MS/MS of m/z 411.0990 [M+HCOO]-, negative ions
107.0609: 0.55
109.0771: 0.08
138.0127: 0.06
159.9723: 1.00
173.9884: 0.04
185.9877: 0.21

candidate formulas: C17H20Cl2N4O (-1.7 ppm), C10H24FN2O7PS (-4.9 ppm), C14H19N6O2PS (-5.4 ppm); 135 CHNOPSFCl formulas within 10 ppm
formula: C17H20Cl2N4O
smiles: N#CC1CCN(C(=O)NC2CCN(c3ccc(Cl)cc3Cl)C2)CC1
instrument: Bruker timsTOF Pro 2
collision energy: 60 eV
ccs: 196.6
